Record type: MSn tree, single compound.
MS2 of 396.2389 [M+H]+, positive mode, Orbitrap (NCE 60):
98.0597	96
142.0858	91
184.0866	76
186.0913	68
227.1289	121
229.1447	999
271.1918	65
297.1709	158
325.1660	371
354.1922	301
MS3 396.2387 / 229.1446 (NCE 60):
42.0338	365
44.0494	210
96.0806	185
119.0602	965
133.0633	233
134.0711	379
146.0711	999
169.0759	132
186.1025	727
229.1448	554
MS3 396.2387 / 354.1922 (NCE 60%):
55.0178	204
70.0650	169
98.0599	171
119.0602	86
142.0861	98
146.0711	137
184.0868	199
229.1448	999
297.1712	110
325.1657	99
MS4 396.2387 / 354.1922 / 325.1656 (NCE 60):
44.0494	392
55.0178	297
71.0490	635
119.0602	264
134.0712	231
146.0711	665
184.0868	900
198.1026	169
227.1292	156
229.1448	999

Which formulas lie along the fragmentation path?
C22H30N5O2+, minus C9H13NO2 gives C13H17N4+
C22H30N5O2+, minus C3H6 gives C19H24N5O2+, minus CH3N gives C18H21N4O2+
FORMULA	C22H29N5O2
SMILES	c1cccc2nc(N3CC4CN(C(=O)C5CCC(=O)NC5)CC4C3)n(C(C)C)c12
